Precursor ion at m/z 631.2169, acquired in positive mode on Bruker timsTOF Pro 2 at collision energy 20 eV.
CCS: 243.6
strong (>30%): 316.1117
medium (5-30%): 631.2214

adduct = [2M+H]+
neutral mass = 315.1041
formula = C16H17N3O2S
